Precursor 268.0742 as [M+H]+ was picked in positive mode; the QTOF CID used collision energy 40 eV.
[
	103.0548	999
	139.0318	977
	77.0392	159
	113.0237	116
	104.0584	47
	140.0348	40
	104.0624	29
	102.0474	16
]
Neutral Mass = 267.0662
Formula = C13H14ClNO3
Smiles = c1(Cl)ccccc1CCNC(=O)C1CC1C(=O)O
Name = 2-{[2-(2-chlorophenyl)ethyl]carbamoyl}cyclopropane-1-carboxylic acid
